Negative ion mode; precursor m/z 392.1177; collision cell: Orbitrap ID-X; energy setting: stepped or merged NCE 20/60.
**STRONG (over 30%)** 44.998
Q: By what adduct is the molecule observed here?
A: [M+HCOO]-
Q: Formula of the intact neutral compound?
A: C18H21NO4S
Q: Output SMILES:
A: CS(=O)(=O)C1CCN(C(=O)Cc2coc3cc4c(cc23)CCC4)C1
